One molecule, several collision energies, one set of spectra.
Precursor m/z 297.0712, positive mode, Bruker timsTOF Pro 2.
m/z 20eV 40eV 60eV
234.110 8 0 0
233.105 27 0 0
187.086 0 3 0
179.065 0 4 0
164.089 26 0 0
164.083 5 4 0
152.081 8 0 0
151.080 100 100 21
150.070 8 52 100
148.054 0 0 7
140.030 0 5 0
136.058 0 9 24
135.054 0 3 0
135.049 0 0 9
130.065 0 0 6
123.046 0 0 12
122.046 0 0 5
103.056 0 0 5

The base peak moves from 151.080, C9H10FN+, at the lowest energy to 150.070, C9H9FN+, at the highest.
Adduct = [M+H]+
Fragments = 151.080 C9H10FN+, 150.070 C9H9FN+
Formula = C13H13FN2O3S
Smiles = O=S(=O)(Cc1ccon1)N1CCCc2ccc(F)cc21
Name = 7-fluoro-1-[(1,2-oxazol-3-yl)methanesulfonyl]-1,2,3,4-tetrahydroquinoline
